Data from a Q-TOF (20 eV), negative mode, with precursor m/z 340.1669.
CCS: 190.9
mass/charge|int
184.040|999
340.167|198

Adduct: [M-H]-
Neutral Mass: 341.1739
Candidate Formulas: C19H23N3O3 (+0.7 ppm), C16H27ClF3NO (+2.5 ppm), C14H24ClN7O (+3.2 ppm), C14H29FNO5P (-7.5 ppm); 43 CHNOPSFCl formulas within 10 ppm
Formula: C19H23N3O3
Precursor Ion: C19H22N3O3-
Smiles: CC(C)CC1C(=O)NCCN1C(=O)Cc1cc2ccccc2c(=O)[nH]1
